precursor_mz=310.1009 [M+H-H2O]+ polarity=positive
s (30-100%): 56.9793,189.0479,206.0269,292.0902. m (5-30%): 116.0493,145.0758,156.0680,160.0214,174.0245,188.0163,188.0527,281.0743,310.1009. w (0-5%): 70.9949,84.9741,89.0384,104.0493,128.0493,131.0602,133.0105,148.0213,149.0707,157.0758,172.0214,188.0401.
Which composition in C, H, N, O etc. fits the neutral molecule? C17H17N3O2S. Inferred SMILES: Cn1cccc1C(O)CNC(=O)c1csc(-c2ccccc2)n1. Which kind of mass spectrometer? Orbitrap ID-X, MSn scans merged into one pseudo-MS2. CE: NCE 20/30/40/60 merged.
